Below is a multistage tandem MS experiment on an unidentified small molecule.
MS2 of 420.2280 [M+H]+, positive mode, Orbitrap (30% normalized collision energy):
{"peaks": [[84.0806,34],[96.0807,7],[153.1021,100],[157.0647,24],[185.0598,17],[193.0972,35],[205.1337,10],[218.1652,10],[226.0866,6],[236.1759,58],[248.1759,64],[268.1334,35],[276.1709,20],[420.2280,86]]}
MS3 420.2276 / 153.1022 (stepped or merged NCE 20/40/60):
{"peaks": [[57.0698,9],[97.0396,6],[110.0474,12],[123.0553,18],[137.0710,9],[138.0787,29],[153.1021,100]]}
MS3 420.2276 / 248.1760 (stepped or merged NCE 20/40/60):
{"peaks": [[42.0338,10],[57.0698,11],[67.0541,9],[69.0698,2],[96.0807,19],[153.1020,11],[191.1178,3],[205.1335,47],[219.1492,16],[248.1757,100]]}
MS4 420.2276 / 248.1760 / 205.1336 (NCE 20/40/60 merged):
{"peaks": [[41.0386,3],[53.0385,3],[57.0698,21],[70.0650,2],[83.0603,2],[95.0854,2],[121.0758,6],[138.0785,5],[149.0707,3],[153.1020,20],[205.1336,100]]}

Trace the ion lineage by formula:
C25H30N3O3+, minus C17H17NO2 gives C8H13N2O+
C25H30N3O3+, minus C11H8O2 gives C14H22N3O+, minus C2H5N gives C12H17N2O+
What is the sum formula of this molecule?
C25H29N3O3
2D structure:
CC(C)(C)c1ccc(=O)n(C2CCN(C(=O)COc3ccc4ccccc4c3)CC2)n1
